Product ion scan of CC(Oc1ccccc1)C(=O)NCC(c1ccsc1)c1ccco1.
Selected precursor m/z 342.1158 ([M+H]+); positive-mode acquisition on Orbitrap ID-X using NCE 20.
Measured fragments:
- Big peaks (above 30% of base peak): 177.0368 [C10H9OS+] 121.0647 [C8H9O+]
- Mid-size peaks (5-30%): 166.0861 [C9H12NO2+] 109.0106 [C6H5S+] 126.0371 [C6H8NS+]
- Small peaks (below 5%): 274.0897 [C15H16NO2S+] 93.0334 [C6H5O+]
